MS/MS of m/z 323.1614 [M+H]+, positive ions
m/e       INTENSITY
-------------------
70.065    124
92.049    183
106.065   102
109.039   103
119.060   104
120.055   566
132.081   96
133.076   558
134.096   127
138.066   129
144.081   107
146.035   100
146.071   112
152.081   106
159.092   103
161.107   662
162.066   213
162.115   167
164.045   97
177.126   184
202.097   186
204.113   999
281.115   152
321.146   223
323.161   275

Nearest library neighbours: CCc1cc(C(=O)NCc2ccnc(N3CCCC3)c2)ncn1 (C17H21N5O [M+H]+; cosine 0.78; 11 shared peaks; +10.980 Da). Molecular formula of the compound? C17H18N6O. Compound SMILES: O=C(NCc1ccnc(N2CCCC2)c1)c1ccc2nccn2n1. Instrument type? Orbitrap ID-X. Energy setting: NCE 60%.
